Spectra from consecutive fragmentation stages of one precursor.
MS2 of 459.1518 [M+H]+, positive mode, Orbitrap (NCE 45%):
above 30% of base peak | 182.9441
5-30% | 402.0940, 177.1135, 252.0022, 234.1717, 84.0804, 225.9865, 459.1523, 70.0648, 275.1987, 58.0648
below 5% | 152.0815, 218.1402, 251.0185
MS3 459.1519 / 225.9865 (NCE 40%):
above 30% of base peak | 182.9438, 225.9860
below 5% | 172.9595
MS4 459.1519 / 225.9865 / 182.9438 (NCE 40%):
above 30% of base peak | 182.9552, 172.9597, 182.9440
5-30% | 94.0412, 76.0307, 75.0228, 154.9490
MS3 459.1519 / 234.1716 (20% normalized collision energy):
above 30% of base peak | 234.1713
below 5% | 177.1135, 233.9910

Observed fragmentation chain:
C21H28BrN6O+, minus C12H19N5 gives C9H9BrNO+, minus C2H5N gives C7H4BrO+
C21H28BrN6O+, minus C9H8BrNO gives C12H20N5+
FORMULA: C21H27BrN6O
CLASS: Organoheterocyclic compounds > Diazinanes > Piperazines
SMILES: Cc1cc(N2CCN(C)CC2)nc(N2CCN(C(=O)c3ccc(Br)cc3)CC2)n1
